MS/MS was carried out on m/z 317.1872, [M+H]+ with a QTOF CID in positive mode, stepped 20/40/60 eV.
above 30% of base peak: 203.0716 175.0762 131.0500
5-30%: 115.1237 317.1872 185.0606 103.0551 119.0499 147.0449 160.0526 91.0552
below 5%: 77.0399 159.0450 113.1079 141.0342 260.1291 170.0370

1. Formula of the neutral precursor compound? C18H24N2O3
2. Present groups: amide, secondary amine, benzene ring, piperazine
3. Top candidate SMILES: CC1CN(C(=O)C2CC2c2ccc3c(c2)OCCO3)CC(C)N1
4. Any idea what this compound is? 1-[2-(2,3-dihydro-1,4-benzodioxin-6-yl)cyclopropanecarbonyl]-3,5-dimethylpiperazine
